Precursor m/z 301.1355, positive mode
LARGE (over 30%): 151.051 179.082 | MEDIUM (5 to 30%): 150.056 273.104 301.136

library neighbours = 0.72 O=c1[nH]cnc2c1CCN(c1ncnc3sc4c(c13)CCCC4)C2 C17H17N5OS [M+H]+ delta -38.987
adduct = [M+H]+
formula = C17H17FN2O2
groups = amide; benzene ring; pyridine; aryl fluoride
smiles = CCOc1ccc(C(=O)N2CCC2c2ccc(F)cc2)cn1
instrument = Bruker timsTOF Pro 2
collision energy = 20 eV
ccs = 169.8
